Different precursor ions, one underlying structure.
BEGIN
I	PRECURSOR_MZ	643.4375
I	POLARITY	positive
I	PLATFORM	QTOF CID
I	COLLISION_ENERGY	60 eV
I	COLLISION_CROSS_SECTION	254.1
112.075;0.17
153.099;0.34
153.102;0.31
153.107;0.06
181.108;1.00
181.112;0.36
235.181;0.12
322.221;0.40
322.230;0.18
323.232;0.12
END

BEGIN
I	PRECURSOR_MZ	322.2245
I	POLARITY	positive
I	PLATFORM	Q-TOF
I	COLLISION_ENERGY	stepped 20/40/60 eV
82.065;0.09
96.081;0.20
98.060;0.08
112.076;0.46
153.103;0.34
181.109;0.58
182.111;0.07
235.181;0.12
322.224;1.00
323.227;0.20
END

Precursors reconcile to 321.2151 from 643.4375 as [2M+H]+; 321.2172 from 322.2245 as [M+H]+.
Formula: C16H27N5O2. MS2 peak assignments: from the [M+H]+ precursor, 235.181 C14H23N2O+, 181.109 C8H13N4O+, 153.103 C8H13N2O+, 112.076 C6H10NO+, 96.081 C6H10N+. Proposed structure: C(C(=O)NC1CCC(C)CC1)N1CCC(O)(Cn2ccnn2)C1. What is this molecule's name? 2-{3-hydroxy-3-[(1H-1,2,3-triazol-1-yl)methyl]pyrrolidin-1-yl}-N-(4-methylcyclohexyl)acetamide.
